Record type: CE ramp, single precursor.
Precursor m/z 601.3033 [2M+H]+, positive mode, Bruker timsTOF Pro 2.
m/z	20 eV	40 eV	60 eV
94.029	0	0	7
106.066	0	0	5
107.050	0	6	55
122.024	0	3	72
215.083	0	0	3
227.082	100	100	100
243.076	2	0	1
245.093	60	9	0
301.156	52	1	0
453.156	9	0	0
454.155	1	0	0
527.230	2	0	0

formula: C17H20N2O3
smiles: CC(C)(C)OCc1ccc(NC(=O)c2cc[nH]c(=O)c2)cc1
name: N-{4-[(tert-butoxy)methyl]phenyl}-2-oxo-1,2-dihydropyridine-4-carboxamide
